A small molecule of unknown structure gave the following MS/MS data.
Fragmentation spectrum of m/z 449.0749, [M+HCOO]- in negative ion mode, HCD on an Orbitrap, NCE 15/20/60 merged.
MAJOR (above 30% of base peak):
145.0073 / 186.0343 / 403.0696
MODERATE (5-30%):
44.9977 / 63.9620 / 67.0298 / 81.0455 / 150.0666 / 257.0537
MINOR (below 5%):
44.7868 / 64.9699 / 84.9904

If [M+HCOO]- is correct, the neutral compound is 449.0749 - 44.9982 = 404.0767 Da.
Mass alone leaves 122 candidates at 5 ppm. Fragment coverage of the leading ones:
C15H15F3N4O4S +0.2 ppm, 99%
C21H16N4OS2 +0.4 ppm, 98%
C13H17F5N4OS2 +0.7 ppm, 99%
C11H20ClF2N6O2PS +1.1 ppm, 99%
Fragment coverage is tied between C15H15F3N4O4S and C13H17F5N4OS2; the assignment is C15H15F3N4O4S (+0.2 ppm, RDBE 9).
Key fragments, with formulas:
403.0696 C15H14F3N4O4S-, loss of formic acid from the adduct (CH2O2)
186.0343 C6H8N3O2S-, loss of C10H8F3NO4
145.0073 C4H5N2O2S-, loss of C12H11F3N2O4
84.9904 CF3O-, loss of C15H16N4O5S
81.0455 C4H5N2-, loss of C12H11F3N2O6S
67.0298 C3H3N2-, loss of C13H13F3N2O6S
63.9620 O2S-, loss of C16H16F3N4O4
Observed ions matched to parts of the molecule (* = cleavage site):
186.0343 *CC(*)NS(=O)(=O)c1cn(C)cn1
145.0073 *S(=O)(=O)c1cn(C)cn1
84.9904 *OC(F)(F)F
81.0455 *c1cn(C)cn1
All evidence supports C15H15F3N4O4S with the connectivity Cn1cnc(S(=O)(=O)NC2CCN(c3cccc(OC(F)(F)F)c3)C2=O)c1.
